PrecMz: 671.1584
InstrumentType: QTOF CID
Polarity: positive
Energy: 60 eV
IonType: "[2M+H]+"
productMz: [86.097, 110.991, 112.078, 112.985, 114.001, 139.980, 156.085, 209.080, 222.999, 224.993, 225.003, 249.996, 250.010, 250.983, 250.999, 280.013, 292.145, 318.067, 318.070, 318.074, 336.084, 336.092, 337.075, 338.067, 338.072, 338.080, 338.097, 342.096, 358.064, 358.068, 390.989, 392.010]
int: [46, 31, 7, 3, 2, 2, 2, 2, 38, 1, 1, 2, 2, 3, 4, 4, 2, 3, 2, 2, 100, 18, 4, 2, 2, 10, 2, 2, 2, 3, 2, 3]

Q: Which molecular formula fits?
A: C15H17N3O2S2
Q: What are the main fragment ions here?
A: 222.999 C9H7N2OS2+, 110.991 C5H3OS+, 86.097 C5H12N+
Q: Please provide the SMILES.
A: CC1CCCN1C(=O)Cc1csc(NC(=O)c2cccs2)n1
